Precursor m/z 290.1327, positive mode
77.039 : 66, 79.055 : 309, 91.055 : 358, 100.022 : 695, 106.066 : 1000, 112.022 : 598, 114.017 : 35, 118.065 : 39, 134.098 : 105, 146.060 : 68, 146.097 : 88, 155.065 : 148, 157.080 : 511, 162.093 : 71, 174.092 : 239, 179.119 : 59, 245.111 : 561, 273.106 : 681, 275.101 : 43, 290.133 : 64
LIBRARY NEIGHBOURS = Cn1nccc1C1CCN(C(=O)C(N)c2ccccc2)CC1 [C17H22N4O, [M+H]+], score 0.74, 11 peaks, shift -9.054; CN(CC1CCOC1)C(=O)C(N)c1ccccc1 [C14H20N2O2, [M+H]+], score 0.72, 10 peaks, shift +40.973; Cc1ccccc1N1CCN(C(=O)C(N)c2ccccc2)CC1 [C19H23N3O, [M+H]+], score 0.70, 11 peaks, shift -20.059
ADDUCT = [M+H]+
FORMULA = C15H19N3OS
FRAGMENTS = 273.106 C15H17N2OS+; 245.111 C14H17N2S+; 157.080 C7H13N2S+; 112.022 C5H6NS+; 106.066 C7H8N+; 100.022 C4H6NS+; 91.055 C7H7+; 79.055 C6H7+
RDBE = 8
SMILES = CCN(CCc1nccs1)C(=O)C(N)c1ccccc1
INSTRUMENT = Bruker timsTOF Pro 2
COLLISION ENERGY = 20/40/60 eV combined
CCS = 164.8
